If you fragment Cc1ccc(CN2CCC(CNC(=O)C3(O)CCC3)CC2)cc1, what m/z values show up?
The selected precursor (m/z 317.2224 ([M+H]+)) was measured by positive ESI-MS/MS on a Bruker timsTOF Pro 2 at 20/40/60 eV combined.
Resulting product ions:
Abundant, >30%: [105.0701 317.2227]
Less abundant, 5-30%: [77.0387 79.0543 103.0545]
Low abundance, <5%: [96.0809 213.1604]
Ion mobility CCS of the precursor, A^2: 176.4
